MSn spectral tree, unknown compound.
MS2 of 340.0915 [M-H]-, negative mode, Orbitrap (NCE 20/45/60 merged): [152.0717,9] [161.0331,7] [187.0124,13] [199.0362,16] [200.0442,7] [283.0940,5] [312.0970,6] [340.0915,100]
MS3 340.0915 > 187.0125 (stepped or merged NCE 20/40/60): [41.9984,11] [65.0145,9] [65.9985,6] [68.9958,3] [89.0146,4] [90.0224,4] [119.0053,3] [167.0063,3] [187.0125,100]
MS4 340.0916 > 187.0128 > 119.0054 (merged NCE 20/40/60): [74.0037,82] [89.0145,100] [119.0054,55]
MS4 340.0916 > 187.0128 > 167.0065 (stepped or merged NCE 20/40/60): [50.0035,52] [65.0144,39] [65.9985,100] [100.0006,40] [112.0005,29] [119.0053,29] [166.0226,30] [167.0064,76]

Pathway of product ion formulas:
C15H13F3N3O3- -(C8H11NO2)-> C7H2F3N2O- -(FH)-> C7HF2N2O-
formula: C15H14F3N3O3
smiles: O=C(Nc1ccc(C(F)(F)F)nc1)c1coc(C2CCOCC2)n1
